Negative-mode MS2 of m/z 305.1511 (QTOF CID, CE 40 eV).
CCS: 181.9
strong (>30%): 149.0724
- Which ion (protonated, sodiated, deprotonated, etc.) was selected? [M-H]-
- Formula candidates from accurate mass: C16H22N2O4 (+1.4 ppm), C15H27ClO4 (-4.6 ppm), C16H22F4O (-7.5 ppm), C16H23ClN4 (-9.0 ppm), C13H26N2O4S (-9.6 ppm); 24 CHNOPSFCl formulas within 10 ppm
- Which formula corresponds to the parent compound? C16H22N2O4
- Which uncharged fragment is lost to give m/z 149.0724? C8H12O3
- Structure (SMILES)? CCc1ccnc(C(=O)NCC(C(=O)O)C2CCOCC2)c1
- Compound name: 3-[(4-ethylpyridin-2-yl)formamido]-2-(oxan-4-yl)propanoic acid
